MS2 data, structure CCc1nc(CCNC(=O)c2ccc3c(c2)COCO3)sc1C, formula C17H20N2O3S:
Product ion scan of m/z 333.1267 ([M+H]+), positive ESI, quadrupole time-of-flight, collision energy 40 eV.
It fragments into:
INTENSE (30-100%)	133.029,154.069
MODERATE (5-30%)	163.040
FAINT (0-5%)	77.039,105.034,139.046
